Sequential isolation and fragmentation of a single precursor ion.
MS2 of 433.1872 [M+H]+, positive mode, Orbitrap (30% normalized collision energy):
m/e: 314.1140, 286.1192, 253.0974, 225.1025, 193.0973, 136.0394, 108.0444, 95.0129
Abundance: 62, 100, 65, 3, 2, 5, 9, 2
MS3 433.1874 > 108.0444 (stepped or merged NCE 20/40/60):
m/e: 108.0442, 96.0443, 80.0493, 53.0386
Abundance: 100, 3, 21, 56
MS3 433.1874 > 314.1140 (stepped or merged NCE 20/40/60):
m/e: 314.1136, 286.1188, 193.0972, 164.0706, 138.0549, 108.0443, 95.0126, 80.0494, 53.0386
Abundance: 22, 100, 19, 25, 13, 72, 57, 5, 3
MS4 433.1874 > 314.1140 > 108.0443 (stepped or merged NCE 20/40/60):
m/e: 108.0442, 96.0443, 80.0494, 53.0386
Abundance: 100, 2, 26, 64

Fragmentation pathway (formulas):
C24H25N4O4+ -(C18H19N3O3)-> C6H6NO+
C24H25N4O4+ -(C8H9N)-> C16H16N3O4+ -(C10H10N2O3)-> C6H6NO+
formula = C24H24N4O4
smiles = O=C(c1ccco1)N1CCN(C(=O)c2cccn2CC(=O)N2CCc3ccccc32)CC1
